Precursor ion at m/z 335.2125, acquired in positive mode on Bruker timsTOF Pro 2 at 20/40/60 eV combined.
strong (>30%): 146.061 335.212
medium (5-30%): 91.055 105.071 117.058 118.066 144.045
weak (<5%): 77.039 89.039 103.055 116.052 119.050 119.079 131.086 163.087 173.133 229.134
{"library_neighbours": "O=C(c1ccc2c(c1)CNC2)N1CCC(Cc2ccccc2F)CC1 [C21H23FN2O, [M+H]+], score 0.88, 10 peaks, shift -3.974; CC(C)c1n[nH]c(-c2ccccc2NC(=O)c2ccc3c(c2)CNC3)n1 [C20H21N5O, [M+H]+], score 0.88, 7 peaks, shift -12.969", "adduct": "[M+H]+", "neutral_mass": "334.2045", "formula": "C22H26N2O", "fragments": "146.061 C9H8NO+, 118.066 C8H8N+, 117.058 C8H7N+, 105.071 C8H9+, 91.055 C7H7+", "diagnostic_ions": "91.055 = benzyl/tropylium", "smiles": "c1ccc(CC2(C)CCCN2C(=O)c2ccc3c(c2)CNC3)cc1C"}
